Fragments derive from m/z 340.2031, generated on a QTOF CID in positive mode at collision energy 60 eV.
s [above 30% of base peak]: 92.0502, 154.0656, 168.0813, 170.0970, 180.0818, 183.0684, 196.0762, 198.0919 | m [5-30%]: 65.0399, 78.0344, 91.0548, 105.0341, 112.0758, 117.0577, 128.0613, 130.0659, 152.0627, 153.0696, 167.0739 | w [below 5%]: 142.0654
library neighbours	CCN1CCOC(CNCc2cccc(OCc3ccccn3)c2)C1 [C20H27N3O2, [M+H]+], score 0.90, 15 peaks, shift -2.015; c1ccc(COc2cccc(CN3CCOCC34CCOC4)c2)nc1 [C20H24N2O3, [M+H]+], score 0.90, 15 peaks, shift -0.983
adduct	[M+H]+
neutral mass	339.1947
candidate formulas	C18H30NO3P (-1.5 ppm), C20H25N3O2 (+3.4 ppm), C13H22FN9O (+7.9 ppm); 28 CHNOPSFCl formulas within 10 ppm
formula	C20H25N3O2
precursor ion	C20H26N3O2+
fragments	196.0762 C13H10NO+; 170.0970 C12H12N+; 168.0813 C12H10N+; 154.0656 C11H8N+; 92.0502 C6H6N+
smiles	CN1CCOC2CN(Cc3cccc(OCc4ccccn4)c3)CC21
